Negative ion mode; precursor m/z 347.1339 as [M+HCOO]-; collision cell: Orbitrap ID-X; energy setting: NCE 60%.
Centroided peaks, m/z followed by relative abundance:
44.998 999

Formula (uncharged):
C13H17F3N4O
Please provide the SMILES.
O=C(C1CCc2nncn2C1)N1CCC(C(F)(F)F)CC1
